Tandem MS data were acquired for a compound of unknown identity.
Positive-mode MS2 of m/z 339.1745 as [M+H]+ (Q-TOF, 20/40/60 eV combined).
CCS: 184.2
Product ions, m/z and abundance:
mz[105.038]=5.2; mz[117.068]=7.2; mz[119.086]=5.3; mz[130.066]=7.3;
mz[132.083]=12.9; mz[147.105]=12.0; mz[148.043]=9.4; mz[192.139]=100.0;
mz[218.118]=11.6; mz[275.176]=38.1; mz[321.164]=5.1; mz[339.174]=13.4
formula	C17H26N2O3S
smiles	CCc1ccc(C2CN(C(=O)NC(C)CS(C)=O)CCO2)cc1
